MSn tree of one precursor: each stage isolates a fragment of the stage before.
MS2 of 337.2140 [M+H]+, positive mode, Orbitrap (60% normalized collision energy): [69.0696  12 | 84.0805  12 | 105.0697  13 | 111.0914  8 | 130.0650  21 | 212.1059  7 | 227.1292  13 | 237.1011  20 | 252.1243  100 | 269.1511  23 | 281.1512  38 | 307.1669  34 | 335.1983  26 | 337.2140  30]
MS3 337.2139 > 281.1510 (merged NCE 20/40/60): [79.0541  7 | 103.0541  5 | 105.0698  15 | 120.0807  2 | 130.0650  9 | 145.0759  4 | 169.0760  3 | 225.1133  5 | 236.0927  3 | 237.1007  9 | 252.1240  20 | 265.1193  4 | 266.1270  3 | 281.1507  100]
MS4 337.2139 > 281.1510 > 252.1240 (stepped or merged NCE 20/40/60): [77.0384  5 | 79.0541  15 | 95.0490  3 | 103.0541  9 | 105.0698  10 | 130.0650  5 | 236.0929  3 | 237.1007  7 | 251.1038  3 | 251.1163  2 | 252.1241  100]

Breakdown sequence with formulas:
C19H25N6+ -(C4H8)-> C15H17N6+ -(CH3N)-> C14H14N5+
formula: C19H24N6
smiles: c1cc(Nc2nc(N3CCCCC3)nc3c2cnn3C)c(C)cc1C
